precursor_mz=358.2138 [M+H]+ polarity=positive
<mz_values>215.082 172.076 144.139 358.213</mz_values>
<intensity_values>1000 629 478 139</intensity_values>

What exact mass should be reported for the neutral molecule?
357.2052
Proposed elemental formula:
C20H27N3O3
Which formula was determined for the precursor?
C20H28N3O3+
MS2 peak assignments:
215.082 C12H11N2O2+; 172.076 C11H10NO+; 144.139 C8H18NO+
Top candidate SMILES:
c1cccc2c1cc(CNC(=O)N1CCOCC1CC(C)C)c(=O)n2C
So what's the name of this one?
(3S)-N-[(1-methyl-2-oxo-1,2-dihydroquinolin-3-yl)methyl]-3-(2-methylpropyl)morpholine-4-carboxamide
MS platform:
Bruker timsTOF Pro 2
Collision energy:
20 eV
